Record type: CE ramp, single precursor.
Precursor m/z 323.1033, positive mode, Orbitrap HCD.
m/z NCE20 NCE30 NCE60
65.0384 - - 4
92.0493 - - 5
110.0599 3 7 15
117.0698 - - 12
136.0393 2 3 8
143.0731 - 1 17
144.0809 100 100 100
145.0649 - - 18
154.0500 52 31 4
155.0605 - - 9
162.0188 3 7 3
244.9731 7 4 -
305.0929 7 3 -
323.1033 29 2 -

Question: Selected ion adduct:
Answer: [M+H]+
Question: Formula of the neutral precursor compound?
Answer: C18H14N2O4
Question: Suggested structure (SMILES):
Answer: C(=O)(Nc1cc(O)cc(C(=O)O)c1)Nc1ccc2ccccc2c1
Question: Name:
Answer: FzM1.8
